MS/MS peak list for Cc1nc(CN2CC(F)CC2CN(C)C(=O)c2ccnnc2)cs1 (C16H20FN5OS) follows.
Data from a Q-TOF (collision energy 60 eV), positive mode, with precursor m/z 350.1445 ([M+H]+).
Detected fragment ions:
- 70.9953[76.4]
- 80.0494[2.0]
- 81.0449[5.7]
- 112.0219[100.0]
- 117.0578[2.3]
